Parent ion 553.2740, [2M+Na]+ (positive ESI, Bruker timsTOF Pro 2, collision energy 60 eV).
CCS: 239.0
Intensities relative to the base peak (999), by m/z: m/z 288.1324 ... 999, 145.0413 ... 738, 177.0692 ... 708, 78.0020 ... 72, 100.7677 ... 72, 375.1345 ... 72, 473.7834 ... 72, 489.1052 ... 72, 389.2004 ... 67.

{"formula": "C13H19N3O3", "smiles": "CC(C)c1cc(C(=O)NCC2(C(=O)O)CCC2)n[nH]1"}
